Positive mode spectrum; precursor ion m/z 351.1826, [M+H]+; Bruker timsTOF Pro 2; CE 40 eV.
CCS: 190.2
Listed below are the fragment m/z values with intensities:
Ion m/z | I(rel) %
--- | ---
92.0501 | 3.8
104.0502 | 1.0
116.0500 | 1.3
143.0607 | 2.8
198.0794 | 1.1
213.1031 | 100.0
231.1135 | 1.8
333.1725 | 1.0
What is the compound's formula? C20H22N4O2. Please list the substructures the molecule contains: amide, methoxy, benzene ring, pyridine, pyrazole. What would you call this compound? N-(3-methoxy-6-methylpyridin-2-yl)-1-phenyl-5-(propan-2-yl)-1H-pyrazole-3-carboxamide. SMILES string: C(C)(C)c1cc(C(=O)Nc2nc(C)ccc2OC)nn1-c1ccccc1.
